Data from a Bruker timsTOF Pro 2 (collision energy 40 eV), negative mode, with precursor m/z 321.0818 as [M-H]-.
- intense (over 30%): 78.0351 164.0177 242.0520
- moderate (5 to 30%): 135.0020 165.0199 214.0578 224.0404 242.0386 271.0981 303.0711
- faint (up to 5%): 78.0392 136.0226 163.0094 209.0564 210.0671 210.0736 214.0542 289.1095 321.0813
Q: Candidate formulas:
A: C18H20Cl2O (-0.1 ppm), C17H14N4OS (+0.8 ppm), C13H20Cl2F4 (+3.9 ppm), C9H10F4N8O (-7.1 ppm), C12H20FN2O3PS (-7.9 ppm); 71 CHNOPSFCl formulas within 10 ppm
Q: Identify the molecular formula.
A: C17H14N4OS
Q: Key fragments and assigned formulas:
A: 242.0520 C13H10N2OS-, 164.0177 C8H6NOS-, 78.0351 C5H4N-
Q: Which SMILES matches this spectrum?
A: Cc1cc(Sc2ncccn2)ccc1NC(=O)c1ccncc1
